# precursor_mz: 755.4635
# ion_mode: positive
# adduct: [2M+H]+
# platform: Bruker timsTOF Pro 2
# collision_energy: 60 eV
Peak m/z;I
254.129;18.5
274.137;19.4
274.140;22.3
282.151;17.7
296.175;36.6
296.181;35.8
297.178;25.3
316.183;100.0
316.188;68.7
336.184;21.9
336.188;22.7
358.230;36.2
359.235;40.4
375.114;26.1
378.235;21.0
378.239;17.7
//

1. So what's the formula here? C21H29F2N3O
2. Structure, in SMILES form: CC(C)Cn1cc(C(F)F)c(C(=O)Nc2c(C(C)C)cccc2C(C)C)n1
